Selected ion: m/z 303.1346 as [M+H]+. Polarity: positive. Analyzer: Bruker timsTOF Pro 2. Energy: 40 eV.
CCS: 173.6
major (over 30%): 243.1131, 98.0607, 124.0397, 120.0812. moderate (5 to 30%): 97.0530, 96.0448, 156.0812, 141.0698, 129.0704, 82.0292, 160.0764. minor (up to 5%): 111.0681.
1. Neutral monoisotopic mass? 302.1267
2. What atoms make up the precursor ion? C16H19N2O4+
3. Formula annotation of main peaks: 243.1131 C14H15N2O2+, 124.0397 C6H6NO2+, 98.0607 C5H8NO+
4. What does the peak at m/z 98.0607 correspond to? C5H8NO+
5. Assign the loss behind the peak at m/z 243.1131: C2H4O2
6. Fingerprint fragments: 120.0812 = phenylalanine immonium
7. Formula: C16H18N2O4
8. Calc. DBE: 9
9. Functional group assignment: ester; amide; methoxy; benzene ring
10. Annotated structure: COC(=O)C(Cc1ccccc1)NC(=O)c1oc(C)nc1C
11. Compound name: methyl 2-[(2,4-dimethyl-1,3-oxazol-5-yl)formamido]-3-phenylpropanoate
